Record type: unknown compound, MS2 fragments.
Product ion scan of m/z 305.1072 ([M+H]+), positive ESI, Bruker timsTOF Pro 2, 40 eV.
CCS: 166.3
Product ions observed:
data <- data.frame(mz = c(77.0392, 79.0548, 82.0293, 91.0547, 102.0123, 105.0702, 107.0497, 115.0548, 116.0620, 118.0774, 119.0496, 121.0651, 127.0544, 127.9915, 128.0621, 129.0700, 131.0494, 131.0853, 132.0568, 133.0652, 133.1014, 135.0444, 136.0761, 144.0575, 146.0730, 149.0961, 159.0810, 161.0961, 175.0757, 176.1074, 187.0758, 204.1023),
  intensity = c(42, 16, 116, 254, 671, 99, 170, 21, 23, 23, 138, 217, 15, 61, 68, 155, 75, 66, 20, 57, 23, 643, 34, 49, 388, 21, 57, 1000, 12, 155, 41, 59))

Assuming [M+H]+, subtracting the adduct gives 305.1072 - 1.0073 = 304.0999 Da for the neutral.
At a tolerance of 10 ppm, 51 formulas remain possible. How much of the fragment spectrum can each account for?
C14H16N4O2S +1.7 ppm, 100%
C11H17FN4O3S -2.0 ppm, 100%
C9H17ClN8S +4.5 ppm, 90%
C11H14F2N4O4 +5.3 ppm, 86%
C16H17ClN2O2 +6.8 ppm, 85%
Rather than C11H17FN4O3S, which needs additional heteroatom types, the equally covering C14H16N4O2S is selected (+1.7 ppm, RDBE 9).
Proposed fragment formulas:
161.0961 C11H13O+, loss of C3H4N4OS
121.0651 C8H9O+, loss of C6H8N4OS
107.0497 C7H7O+, loss of C7H10N4OS
102.0123 C2H4N3S+, loss of C12H13NO2
91.0547 C7H7+, loss of C7H10N4O2S; benzyl/tropylium
Annotated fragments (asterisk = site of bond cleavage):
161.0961 *CCCC(*)c1cccc(OC)c1
121.0651 *C(*)c1cccc(OC)c1
107.0497 *c1cccc(OC)c1
102.0123 *Nc1nncs1
Identified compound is 2-(3-methoxyphenyl)-N-(1,3,4-thiadiazol-2-yl)pyrrolidine-1-carboxamide; C14H16N4O2S; O=C(Nc1nncs1)N1CCCC1c1cccc(OC)c1
